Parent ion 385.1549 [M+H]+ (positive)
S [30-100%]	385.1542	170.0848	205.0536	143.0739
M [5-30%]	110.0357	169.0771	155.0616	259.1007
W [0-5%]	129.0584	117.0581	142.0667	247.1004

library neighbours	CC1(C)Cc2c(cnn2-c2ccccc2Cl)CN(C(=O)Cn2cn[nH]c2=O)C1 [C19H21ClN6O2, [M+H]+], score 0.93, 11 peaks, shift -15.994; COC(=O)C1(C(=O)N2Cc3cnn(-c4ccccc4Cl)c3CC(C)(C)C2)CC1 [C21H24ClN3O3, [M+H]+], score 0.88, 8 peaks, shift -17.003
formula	C19H21ClN6O
fragments	259.1007 C15H16ClN2+, 205.0536 C11H10ClN2+, 129.0584 C9H7N+, 110.0357 C4H4N3O+
rdbe	12
smiles	Cn1cnc(C(=O)N2Cc3cnn(-c4ccccc4Cl)c3CC(C)(C)C2)n1
instrument	Bruker timsTOF Pro 2
collision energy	20/40/60 eV combined
ccs	188.8
